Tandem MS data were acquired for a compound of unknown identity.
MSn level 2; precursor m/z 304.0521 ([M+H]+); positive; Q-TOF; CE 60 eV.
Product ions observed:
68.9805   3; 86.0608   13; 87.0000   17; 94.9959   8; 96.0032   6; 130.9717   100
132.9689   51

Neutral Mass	303.0444
Precursor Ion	C11H15ClN3O3S+
Formula	C11H14ClN3O3S
Rdbe	6
Smiles	NC(=O)C1CN(C(=O)NCc2ccc(Cl)s2)CCO1
